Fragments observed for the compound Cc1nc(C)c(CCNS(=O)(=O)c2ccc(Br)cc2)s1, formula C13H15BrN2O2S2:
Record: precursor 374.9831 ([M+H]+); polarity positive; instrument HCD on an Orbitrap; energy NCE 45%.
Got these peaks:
140.0528(1.00), 99.0261(0.78), 127.0449(0.50), 218.9112(0.20), 65.0384(0.15), 374.9831(0.13), 182.9552(0.10), 126.0371(0.07), 128.0527(0.07), 112.0214(0.04)
58.9949(0.04), 172.9597(0.03), 247.9377(0.03)
